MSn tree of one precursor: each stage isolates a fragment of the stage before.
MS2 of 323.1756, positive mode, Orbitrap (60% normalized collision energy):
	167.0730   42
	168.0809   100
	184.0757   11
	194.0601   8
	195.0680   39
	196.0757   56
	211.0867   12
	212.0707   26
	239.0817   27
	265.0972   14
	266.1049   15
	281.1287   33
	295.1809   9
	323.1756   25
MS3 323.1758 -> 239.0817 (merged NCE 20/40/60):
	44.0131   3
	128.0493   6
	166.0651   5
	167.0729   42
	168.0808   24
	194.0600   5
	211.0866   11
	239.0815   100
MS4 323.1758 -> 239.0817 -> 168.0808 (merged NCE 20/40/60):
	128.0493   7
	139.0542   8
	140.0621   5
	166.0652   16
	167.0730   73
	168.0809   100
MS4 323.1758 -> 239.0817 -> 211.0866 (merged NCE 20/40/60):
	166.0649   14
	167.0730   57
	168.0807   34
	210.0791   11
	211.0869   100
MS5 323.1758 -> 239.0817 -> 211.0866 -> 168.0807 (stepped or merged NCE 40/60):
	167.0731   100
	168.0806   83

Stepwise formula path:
C20H23N2O2+ -(C6H12)-> C14H11N2O2+ -(C2HNO2)-> C12H10N+
C20H23N2O2+ -(C6H12)-> C14H11N2O2+ -(CO)-> C13H11N2O+ -(CHNO)-> C12H10N+
{"adduct": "[M+H]+", "formula": "C20H22N2O2", "smiles": "CCCCCCNC(=O)c1cc(-c2ccco2)nc2ccccc12", "name": "2-(furan-2-yl)-N-hexylquinoline-4-carboxamide"}
